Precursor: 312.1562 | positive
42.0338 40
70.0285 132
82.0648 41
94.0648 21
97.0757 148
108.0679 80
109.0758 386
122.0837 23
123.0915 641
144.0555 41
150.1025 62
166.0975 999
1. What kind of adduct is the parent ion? [M+H]+
2. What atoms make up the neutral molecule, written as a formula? C15H17N7O
3. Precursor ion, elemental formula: C15H18N7O+
4. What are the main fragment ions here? 166.0975 C8H12N3O+, 123.0915 C7H11N2+, 109.0758 C6H9N2+
5. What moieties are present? amide; benzene ring; pyrazole
6. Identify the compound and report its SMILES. Cc1cc(C)n(CCNC(=O)c2nnn(-c3ccccc3)n2)n1
7. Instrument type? Orbitrap ID-X
8. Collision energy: NCE 60%
